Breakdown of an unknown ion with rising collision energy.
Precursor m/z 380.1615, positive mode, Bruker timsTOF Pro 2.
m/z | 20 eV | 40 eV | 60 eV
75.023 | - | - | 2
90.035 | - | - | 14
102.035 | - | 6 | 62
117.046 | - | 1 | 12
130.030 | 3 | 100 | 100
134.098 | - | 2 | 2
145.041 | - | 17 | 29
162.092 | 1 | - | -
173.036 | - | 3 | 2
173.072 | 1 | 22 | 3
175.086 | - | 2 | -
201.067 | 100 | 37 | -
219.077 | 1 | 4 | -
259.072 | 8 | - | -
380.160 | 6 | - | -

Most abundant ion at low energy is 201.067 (C11H9N2O2+); at high energy it is 130.030 (C8H4NO+).
{"adduct": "[M+H]+", "fragments": "201.067 C11H9N2O2+; 173.072 C10H9N2O+; 145.041 C8H5N2O+; 130.030 C8H4NO+; 117.046 C7H5N2+; 102.035 C7H4N+", "formula": "C21H21N3O4", "smiles": "c12ccccc1c(C(=O)OCC(=O)Nc1cc(C)ccc1C)nn(CC)c2=O"}
